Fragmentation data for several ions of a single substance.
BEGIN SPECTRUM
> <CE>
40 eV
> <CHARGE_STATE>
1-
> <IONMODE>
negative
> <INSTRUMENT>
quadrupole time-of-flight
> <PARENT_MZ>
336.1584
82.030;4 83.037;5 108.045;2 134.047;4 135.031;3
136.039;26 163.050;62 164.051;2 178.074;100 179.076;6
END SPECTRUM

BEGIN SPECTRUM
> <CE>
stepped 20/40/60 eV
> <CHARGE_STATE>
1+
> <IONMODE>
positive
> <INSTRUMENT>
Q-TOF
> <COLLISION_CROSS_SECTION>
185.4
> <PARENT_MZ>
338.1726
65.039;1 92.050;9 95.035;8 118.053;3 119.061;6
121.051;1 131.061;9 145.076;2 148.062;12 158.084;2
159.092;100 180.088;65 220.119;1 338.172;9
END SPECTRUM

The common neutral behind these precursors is 337.1657 from 336.1584 as [M-H]-, 337.1653 from 338.1726 as [M+H]+.
FORMULA: C17H19N7O
FRAGMENTS: from the [M-H]- precursor, 178.074 C7H8N5O-; 163.050 C6H5N5O-; 134.047 C5H4N5-
SMILES: CCC(Nc1cc(COC)nc2ncnn12)c1nc2ccccc2[nH]1
